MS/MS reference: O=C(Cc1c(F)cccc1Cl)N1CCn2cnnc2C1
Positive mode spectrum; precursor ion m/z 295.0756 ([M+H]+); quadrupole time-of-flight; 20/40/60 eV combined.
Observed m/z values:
ms2:
  70.041: 6
  82.041: 4
  107.030: 6
  108.037: 4
  116.991: 2
  125.083: 26
  143.007: 83
  295.076: 100
Ion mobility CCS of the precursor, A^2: 163.4
